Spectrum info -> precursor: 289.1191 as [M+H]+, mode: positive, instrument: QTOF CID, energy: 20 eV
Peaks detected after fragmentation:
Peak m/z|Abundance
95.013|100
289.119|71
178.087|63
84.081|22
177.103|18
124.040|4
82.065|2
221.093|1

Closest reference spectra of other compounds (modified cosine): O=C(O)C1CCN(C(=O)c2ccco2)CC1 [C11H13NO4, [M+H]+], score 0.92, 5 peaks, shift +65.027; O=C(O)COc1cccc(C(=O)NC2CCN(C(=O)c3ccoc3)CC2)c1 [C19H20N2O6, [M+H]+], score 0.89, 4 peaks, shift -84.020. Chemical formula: C15H16N2O4. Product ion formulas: 178.087 C10H12NO2+, 177.103 C10H13N2O+, 124.040 C6H6NO2+, 95.013 C5H3O2+, 84.081 C5H10N+. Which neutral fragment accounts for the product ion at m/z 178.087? C5H5NO2. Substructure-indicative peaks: 84.081 = tetrahydropyridinium (piperidine type). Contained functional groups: amide; piperidine; furan. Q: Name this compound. N-[1-(furan-3-carbonyl)piperidin-4-yl]furan-3-carboxamide. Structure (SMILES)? O=C(NC1CCN(C(=O)c2ccoc2)CC1)c1ccoc1.
